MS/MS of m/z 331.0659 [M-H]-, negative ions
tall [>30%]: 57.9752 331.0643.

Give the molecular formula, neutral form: C18H12N4OS
Ring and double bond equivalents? 15
Translate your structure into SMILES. S=c1[nH]c(=O)c2nc(-c3ccccc3)c(-c3ccccc3)nc2[nH]1
Which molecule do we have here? SCR7 pyrazine
Instrument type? Orbitrap ID-X
Which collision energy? merged NCE 20/30/60
